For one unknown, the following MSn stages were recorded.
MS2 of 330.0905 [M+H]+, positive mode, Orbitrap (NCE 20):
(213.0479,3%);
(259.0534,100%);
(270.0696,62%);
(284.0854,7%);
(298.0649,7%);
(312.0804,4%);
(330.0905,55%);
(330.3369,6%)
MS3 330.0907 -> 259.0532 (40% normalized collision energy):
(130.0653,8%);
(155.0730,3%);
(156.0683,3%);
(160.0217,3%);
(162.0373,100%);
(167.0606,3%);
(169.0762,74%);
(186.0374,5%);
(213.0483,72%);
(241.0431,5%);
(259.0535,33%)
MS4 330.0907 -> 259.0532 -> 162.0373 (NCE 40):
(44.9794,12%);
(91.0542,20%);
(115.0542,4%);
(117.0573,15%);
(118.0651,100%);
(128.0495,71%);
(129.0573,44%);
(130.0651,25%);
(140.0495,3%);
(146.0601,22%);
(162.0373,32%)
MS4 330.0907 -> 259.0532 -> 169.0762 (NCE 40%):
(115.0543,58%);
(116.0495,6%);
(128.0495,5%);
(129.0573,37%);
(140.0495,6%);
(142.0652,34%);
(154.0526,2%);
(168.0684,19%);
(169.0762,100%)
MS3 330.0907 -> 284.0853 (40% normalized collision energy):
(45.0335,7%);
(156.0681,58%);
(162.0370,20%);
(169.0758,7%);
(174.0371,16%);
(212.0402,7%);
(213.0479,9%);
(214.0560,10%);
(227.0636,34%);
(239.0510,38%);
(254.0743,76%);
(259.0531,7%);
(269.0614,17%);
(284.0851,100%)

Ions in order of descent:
C16H16N3O3S+ -(CH2O2)-> C15H14N3OS+
Determine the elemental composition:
C16H15N3O3S
Assigned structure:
c1ccc2c(c1)cc(-c1nc(C(=O)NCC(=O)OC)cs1)n2C
